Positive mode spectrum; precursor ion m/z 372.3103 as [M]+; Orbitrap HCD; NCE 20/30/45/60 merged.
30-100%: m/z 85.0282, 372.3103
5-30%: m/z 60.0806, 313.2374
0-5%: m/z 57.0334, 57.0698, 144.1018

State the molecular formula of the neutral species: C21H42NO4+. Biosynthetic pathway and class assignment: Fatty acids > Fatty esters. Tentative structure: CCCCCCCCCCCCCC(=O)OC(CC(=O)O)C[N+](C)(C)C. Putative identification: Tetradecanoylcarnitine. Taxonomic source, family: Hominidae.
